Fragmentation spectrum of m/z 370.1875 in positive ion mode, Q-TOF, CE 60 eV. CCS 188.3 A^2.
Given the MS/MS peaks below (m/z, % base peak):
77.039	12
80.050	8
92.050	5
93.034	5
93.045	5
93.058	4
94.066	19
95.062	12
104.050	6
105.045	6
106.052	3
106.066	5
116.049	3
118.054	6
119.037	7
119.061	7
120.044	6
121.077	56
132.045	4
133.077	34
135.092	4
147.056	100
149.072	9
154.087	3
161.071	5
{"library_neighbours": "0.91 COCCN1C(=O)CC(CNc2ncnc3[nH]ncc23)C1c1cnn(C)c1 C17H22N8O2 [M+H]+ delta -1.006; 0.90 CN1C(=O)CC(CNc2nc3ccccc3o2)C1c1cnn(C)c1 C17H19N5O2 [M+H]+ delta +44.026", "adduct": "[M+H]+", "formula": "C19H23N5O3", "fragments": "147.056 C8H7N2O+; 133.077 C8H9N2+; 121.077 C7H9N2+", "rdbe": "11", "smiles": "C(COC)N1C(=O)CC(CNc2nc3ccccc3o2)C1c1cnn(C)c1", "name": "(4S,5R)-4-{[(1,3-benzoxazol-2-yl)amino]methyl}-1-(2-methoxyethyl)-5-(1-methyl-1H-pyrazol-4-yl)pyrrolidin-2-one"}
